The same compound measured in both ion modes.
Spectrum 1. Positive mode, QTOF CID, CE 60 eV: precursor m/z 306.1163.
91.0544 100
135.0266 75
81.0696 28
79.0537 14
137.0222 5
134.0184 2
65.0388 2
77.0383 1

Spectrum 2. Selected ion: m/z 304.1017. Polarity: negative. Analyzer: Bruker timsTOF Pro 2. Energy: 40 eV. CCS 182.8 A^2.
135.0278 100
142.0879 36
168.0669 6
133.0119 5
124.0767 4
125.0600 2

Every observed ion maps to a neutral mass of 305.1090 from 306.1163 as [M+H]+; 305.1090 from 304.1017 as [M-H]-.
{"formula": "C16H19NO3S", "fragments": "from the [M+H]+ precursor, 137.0222 C7H5O3+, 135.0266 C8H7S+, 91.0544 C7H7+, 81.0696 C6H9+, 79.0537 C6H7+", "smiles": "O=C(O)C1CCC(NC(=O)C2CSc3ccccc32)CC1", "name": "4-(2,3-dihydro-1-benzothiophene-3-amido)cyclohexane-1-carboxylic acid"}
